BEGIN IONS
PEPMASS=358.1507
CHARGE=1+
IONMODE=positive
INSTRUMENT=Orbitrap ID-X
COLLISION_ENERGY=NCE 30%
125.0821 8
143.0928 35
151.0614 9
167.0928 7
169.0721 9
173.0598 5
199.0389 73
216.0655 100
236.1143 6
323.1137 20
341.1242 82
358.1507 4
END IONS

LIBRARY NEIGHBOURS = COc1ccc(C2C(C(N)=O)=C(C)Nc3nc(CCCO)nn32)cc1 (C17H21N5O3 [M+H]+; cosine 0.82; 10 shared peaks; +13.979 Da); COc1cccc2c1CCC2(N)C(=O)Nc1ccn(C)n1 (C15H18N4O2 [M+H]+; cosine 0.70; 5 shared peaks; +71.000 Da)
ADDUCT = [M+H]+
FORMULA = C17H19N5O4
NEUTRAL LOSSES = H3N (ammonia) to 341.1242
SMILES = CC1=C(C(N)=O)C(c2ccc3c(c2)OCO3)n2nc(CCCO)nc2N1
